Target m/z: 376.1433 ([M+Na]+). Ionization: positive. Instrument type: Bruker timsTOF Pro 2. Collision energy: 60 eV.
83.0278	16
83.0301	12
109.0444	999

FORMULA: C20H20FN3O2
SMILES: COc1ccc(-c2nc(CN(Cc3ccccc3F)C3CC3)no2)cc1
NAME: N-[(2-fluorophenyl)methyl]-N-{[5-(4-methoxyphenyl)-1,2,4-oxadiazol-3-yl]methyl}cyclopropanamine
